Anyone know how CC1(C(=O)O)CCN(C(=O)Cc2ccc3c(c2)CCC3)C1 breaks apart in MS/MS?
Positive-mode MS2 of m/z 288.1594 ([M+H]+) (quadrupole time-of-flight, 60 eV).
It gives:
above 30% of base peak: m/z 131.086 [C10H11+], 91.055 [C7H7+], 116.062 [C9H8+], 115.055 [C9H7+]
5-30%: m/z 84.081 [C5H10N+], 129.070 [C10H9+], 128.062 [C10H8+], 103.055 [C8H7+]
